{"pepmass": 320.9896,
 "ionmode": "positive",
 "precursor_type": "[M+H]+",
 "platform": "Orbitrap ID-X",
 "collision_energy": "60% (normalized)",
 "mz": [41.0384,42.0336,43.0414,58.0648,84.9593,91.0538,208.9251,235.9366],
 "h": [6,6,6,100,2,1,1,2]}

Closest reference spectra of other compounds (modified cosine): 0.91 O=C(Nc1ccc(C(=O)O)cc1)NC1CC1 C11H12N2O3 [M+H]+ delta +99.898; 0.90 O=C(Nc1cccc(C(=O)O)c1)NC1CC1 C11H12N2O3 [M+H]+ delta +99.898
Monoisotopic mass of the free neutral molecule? 319.9822
What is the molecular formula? C10H10FIN2O
Product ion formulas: 58.0648 C3H8N+, 43.0414 C2H5N+, 42.0336 C2H4N+, 41.0384 C3H5+
Compound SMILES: O=C(Nc1ccc(I)cc1F)NC1CC1
